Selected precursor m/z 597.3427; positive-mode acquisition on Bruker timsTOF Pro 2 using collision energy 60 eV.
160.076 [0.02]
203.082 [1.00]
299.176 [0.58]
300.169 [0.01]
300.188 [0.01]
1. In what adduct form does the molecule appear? [2M+H]+
2. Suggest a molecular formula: C18H22N2O2
3. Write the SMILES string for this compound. Cn1c(C(=O)NC2(C)CCCCC2)cc(=O)c2ccccc21
